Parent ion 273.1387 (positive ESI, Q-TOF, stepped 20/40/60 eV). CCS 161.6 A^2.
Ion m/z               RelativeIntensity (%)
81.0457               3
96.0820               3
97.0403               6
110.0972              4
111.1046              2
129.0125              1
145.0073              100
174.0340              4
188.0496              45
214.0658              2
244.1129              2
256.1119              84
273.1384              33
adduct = [M+H]+
precursor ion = C11H21N4O2S+
formula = C11H20N4O2S
smiles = CC(N)C1CCCN(S(=O)(=O)c2cnn(C)c2)C1
